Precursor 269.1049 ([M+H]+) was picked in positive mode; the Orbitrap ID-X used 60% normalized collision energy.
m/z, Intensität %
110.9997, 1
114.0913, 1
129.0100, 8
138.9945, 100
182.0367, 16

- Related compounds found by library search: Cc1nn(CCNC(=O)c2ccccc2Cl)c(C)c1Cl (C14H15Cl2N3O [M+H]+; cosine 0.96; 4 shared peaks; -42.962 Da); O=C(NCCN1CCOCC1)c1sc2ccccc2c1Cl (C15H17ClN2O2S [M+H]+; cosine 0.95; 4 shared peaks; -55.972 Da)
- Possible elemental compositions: C13H17ClN2O2 (-0.9 ppm), C10H20O6S (-1.6 ppm), C9H15F3N4S (+2.5 ppm); 11 CHNOPSFCl formulas within 5 ppm
- Provide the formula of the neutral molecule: C13H17ClN2O2
- Which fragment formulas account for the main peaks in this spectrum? 182.0367 C9H9ClNO+, 138.9945 C7H4ClO+
- RDB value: 6
- Likely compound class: Benzoic acids and derivatives
- What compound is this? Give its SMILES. O=C(NCCN1CCOCC1)c1ccc(Cl)cc1
- Chemical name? moclobemide
